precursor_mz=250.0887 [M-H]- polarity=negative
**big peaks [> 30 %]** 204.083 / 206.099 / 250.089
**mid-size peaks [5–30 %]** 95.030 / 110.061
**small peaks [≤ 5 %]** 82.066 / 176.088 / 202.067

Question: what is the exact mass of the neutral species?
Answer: 251.0958
Question: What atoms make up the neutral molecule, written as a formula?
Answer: C13H14FNO3
Question: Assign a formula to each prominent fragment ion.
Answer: 206.099 C12H13FNO-, 204.083 C12H11FNO-, 110.061 C6H8NO-, 95.030 C6H4F-
Question: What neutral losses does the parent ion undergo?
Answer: CO2 (carbon dioxide) to 206.099, CH2O2 (formic acid (or H2O + CO)) to 204.083
Question: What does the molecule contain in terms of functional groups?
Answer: carboxylic acid, amide, benzene ring, piperidine, aryl fluoride
Question: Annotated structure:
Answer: O=C(O)C1CCCCN1C(=O)c1ccc(F)cc1
Question: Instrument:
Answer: Bruker timsTOF Pro 2
Question: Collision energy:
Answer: 20 eV
Question: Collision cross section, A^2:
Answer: 157.0
